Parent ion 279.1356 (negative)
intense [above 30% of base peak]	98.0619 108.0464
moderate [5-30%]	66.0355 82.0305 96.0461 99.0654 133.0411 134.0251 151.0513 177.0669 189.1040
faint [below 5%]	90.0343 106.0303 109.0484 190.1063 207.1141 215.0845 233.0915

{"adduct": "[M-H]-", "neutral_mass": "280.1423", "formula": "C14H20N2O4", "smiles": "CCOC(=O)CCC(C)NC(=O)c1ccc(C)[nH]c1=O", "instrument": "Bruker timsTOF Pro 2", "collision_energy": "40 eV", "ccs": "170.4"}
